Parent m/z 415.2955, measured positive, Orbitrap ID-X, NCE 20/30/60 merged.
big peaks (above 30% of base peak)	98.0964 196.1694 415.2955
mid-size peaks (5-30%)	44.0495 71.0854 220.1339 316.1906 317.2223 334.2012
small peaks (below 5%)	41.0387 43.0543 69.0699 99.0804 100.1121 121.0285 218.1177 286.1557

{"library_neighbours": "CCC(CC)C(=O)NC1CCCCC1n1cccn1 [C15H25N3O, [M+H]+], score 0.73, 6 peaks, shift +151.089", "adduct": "[M+H]+", "neutral_mass": "414.2882", "candidate_formulas": "C25H38N2O3 (0.0 ppm), C15H36F2N8O3 (+0.9 ppm), C20H39ClN6O (+2.0 ppm), C19H39N6O2P (+2.4 ppm), C25H41ClF2 (+4.2 ppm); 18 CHNOPSFCl formulas within 5 ppm", "formula": "C25H38N2O3", "fragments": "317.2223 C19H29N2O2+; 316.1906 C19H26NO3+; 196.1694 C12H22NO+; 98.0964 C6H12N+; 71.0854 C5H11+", "rdbe": "8", "smiles": "O=C(C(CC)CC)N1CCCC(COc2ccc(C(=O)N3CCC(C)CC3)cc2)C1", "name": "2-ETHYL-1-(3-{[4-(4-METHYLPIPERIDINE-1-CARBONYL)PHENOXY]METHYL}PIPERIDIN-1-YL)BUTAN-1-ONE"}
